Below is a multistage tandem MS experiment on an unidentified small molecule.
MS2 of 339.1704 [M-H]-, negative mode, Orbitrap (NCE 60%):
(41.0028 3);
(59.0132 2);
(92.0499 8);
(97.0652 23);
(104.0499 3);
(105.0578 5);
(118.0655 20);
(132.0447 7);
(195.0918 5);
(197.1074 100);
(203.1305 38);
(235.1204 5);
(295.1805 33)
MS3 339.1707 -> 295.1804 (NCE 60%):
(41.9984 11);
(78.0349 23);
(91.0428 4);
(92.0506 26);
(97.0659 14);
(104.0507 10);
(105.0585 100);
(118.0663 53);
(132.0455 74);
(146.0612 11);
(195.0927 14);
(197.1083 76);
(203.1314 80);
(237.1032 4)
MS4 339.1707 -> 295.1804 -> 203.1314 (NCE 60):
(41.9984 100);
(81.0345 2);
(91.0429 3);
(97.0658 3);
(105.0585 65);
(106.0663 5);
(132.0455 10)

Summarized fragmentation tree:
C20H23N2O3- -(CO2)-> C19H23N2O- -(C6H6N)-> C13H17NO-
Formula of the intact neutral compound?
C20H24N2O3
Structure, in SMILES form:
CC(C)(CC(=O)O)CC(=O)Nc1cccc(CCc2ccncc2)c1
Which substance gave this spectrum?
3,3-dimethyl-5-oxo-5-{3-[2-(4-pyridinyl)ethyl]anilino}pentanoic acid
